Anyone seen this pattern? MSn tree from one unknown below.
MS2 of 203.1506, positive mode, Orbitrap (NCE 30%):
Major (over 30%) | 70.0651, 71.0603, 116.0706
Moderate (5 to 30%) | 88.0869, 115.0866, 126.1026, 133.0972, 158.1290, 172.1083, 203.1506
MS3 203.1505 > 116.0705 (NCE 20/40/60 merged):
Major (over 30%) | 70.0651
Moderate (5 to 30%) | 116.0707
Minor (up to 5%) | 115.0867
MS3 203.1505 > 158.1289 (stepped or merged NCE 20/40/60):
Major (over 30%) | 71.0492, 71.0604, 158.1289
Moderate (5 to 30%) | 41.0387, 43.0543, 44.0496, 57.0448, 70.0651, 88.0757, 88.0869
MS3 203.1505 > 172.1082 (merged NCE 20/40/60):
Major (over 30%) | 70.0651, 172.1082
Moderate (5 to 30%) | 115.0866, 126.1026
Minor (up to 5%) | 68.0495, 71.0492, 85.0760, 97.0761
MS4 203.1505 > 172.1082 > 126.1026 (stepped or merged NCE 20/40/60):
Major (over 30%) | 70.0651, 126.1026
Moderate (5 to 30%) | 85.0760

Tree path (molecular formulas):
C8H19N4O2+ -(C3H9N3)-> C5H10NO2+
C8H19N4O2+ -(CH3NO)-> C7H16N3O+
C8H19N4O2+ -(CH5N)-> C7H14N3O2+ -(CH2O2)-> C6H12N3+
ADDUCT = [M+H]+
FORMULA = C8H18N4O2
CLASS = Organic acids and derivatives > Carboxylic acids and derivatives > Amino acids, peptides, and analogues
SMILES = CN=C(NC)NCCCC(N)C(=O)O
NAME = Symmetric dimethylarginine
